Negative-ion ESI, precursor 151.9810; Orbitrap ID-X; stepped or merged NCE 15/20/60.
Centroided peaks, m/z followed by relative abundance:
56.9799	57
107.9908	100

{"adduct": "[M-H]-", "formula": "C6H3NO2S", "fragments": "107.9908 C5H2NS-", "neutral_losses": "CO2 (carbon dioxide) to 107.9908", "groups": "carboxylic acid; nitrile; thiophene", "smiles": "N#Cc1ccc(C(=O)O)s1"}
